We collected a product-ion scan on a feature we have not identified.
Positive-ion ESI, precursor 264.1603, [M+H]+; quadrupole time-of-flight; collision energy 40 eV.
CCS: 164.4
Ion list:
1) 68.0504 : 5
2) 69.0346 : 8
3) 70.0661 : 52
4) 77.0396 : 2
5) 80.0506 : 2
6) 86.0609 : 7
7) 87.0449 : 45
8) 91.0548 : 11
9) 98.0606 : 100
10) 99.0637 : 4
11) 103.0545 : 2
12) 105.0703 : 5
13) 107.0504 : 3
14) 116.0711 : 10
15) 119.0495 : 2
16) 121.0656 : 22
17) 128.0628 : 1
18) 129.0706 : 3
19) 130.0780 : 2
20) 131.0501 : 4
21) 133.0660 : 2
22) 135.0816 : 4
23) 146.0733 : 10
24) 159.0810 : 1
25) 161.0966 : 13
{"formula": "C15H21NO3", "name": "4-[3-(4-methoxyphenyl)pyrrolidin-1-yl]butanoic acid", "smiles": "C1CC(c2ccc(OC)cc2)CN1CCCC(=O)O"}
